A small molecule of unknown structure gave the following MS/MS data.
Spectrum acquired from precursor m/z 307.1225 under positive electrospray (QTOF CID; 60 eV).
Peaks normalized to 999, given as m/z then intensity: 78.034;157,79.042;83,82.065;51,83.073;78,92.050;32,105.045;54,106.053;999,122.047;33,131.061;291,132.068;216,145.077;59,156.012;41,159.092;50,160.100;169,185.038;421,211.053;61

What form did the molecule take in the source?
[M+H]+
Exact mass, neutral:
306.1150
Identify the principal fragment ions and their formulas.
185.038 C7H9N2O2S+; 131.061 C8H7N2+; 106.053 C6H6N2+
Loss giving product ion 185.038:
C7H10N2
Based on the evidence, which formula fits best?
C14H18N4O2S
SMILES:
CS(=O)(=O)c1ccc(N2CCC(n3ccnc3)CC2)nc1
